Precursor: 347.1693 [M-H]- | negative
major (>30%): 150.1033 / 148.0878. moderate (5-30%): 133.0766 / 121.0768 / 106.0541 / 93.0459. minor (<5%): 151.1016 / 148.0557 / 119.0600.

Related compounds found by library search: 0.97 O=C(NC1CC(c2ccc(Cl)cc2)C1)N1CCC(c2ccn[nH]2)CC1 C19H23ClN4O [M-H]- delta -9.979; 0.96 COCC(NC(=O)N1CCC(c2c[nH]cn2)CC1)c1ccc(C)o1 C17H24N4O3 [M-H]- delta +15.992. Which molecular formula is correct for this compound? C18H22F2N4O. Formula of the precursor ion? C18H21F2N4O-. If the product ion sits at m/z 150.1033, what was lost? C10H9F2NO. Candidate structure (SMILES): CC(CNC(=O)N1CCC(c2ccn[nH]2)CC1)c1ccc(F)cc1F. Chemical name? N-[2-(2,4-difluorophenyl)propyl]-4-(1H-pyrazol-5-yl)piperidine-1-carboxamide. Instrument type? Bruker timsTOF Pro 2. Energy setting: 60 eV. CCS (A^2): 177.3.
